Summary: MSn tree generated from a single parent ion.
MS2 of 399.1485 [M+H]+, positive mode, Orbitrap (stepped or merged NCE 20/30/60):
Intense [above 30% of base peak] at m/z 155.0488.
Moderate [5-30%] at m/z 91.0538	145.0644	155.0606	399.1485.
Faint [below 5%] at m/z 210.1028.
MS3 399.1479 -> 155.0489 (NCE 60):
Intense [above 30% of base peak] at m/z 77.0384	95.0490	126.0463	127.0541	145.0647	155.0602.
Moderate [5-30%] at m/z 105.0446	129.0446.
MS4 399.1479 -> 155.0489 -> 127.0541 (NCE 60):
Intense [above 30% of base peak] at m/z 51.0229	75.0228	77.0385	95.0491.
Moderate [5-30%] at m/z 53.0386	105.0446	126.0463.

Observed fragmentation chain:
C20H23N4O3S+ -(C9H16N4O2S)-> C11H7O+ -(CO)-> C10H7+
Formula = C20H22N4O3S
Smiles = Cn1cnc(S(=O)(=O)N2CCCN(C(=O)c3cccc4ccccc34)CC2)c1
